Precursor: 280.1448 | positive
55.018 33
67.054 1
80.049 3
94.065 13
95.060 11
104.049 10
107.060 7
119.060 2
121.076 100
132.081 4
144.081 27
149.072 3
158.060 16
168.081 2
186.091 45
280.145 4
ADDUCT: [M+H]+
NEUTRAL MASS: 279.1372
CANDIDATE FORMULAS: C9H19ClFN7 (+0.3 ppm), C17H17N3O (+1.3 ppm), C7H15F2N9O (+2.7 ppm), C14H18FN3O2 (-2.8 ppm), C15H22NO2P (-4.6 ppm); 7 CHNOPSFCl formulas within 5 ppm
FORMULA: C17H17N3O
RDBE: 11
CLASS: N-alkylindoles
SMILES: Cn1cc(C(=O)C2CCc3nc[nH]c3C2)c2ccccc21
NAME: Ramosetron
INSTRUMENT: Orbitrap ID-X
COLLISION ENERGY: NCE 45%
